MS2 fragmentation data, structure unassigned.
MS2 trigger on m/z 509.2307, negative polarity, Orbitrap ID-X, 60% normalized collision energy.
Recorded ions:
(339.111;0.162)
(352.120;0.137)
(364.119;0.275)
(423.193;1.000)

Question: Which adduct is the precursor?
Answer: [M-H]-
Question: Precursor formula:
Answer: C29H29N6O3-
Question: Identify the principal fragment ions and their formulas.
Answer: 423.193 C25H23N6O-, 364.119 C22H14N5O-, 352.120 C21H14N5O-
Question: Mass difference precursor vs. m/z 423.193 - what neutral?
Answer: C4H6O2
Question: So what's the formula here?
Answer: C29H30N6O3
Question: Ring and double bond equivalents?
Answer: 18
Question: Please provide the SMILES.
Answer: CN1CCN(c2ccc3nc(-c4ccc5nc(-c6cccc(OCCCC(=O)O)c6)[nH]c5c4)[nH]c3c2)CC1
